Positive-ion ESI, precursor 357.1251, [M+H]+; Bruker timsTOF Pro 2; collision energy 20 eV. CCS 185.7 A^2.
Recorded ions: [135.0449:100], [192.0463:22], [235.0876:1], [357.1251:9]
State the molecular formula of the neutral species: C19H17FN2O4. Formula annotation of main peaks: 192.0463 C10H7FNO2+. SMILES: CN(Cc1ccc2c(c1)OCO2)C(=O)c1cc2c(cc1F)NC(=O)CC2.
